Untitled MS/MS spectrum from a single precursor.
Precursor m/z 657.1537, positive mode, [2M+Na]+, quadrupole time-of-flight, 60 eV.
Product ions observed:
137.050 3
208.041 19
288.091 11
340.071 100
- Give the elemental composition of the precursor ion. C34H32Cl2N2NaO6+
- State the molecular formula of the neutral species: C17H16ClNO3
- Inferred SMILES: O=C(Cc1ccccc1O)NCc1cc(Cl)cc2c1OCC2
- Name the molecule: N-[(5-chloro-2,3-dihydro-1-benzofuran-7-yl)methyl]-2-(2-hydroxyphenyl)acetamide
